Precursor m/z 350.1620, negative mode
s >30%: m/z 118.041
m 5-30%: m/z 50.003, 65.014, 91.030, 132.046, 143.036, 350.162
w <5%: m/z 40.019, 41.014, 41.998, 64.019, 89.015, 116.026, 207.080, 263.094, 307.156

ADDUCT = [M-H]-
FORMULA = C19H21N5O2
FRAGMENTS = 143.036 C7H3N4-; 132.046 C8H6NO-; 118.041 C6H4N3-; 116.026 C6H2N3-; 40.019 C2H2N-
GROUPS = amide, benzene ring, pyridine, pyrazole
SMILES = Cc1cc(C(=O)NCC(C)C)ccc1NC(=O)c1ccc2[nH]ncc2n1
INSTRUMENT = Orbitrap ID-X, MSn scans merged into one pseudo-MS2
COLLISION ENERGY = stepped or merged NCE 20/40/45/60
